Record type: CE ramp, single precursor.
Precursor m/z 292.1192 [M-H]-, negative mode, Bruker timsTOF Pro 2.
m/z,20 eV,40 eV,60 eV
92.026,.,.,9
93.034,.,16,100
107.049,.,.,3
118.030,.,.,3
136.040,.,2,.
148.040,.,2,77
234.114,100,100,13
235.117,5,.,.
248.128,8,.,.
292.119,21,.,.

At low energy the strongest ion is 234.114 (C13H16NO3-), but at high energy 93.034 (C6H5O-) outgrows it.
Candidate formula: C15H19NO5. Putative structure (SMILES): O=C(O)COc1cccc(C(=O)NCC2CCCOC2)c1.
